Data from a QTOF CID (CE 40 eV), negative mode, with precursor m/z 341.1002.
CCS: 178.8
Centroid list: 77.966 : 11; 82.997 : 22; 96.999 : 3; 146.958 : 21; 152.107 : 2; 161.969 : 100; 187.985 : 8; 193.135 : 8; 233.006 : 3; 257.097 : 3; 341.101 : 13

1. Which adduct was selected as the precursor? [M-H]-
2. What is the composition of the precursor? C15H21N2O3S2-
3. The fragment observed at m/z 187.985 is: C6H6NO2S2-
4. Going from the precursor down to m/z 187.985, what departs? C9H15NO
5. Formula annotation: C15H22N2O3S2
6. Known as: N-[2-(cyclohex-1-en-1-yl)ethyl]-2-(thiophene-2-sulfonamido)propanamide
7. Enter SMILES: CC(NS(=O)(=O)c1cccs1)C(=O)NCCC1=CCCCC1
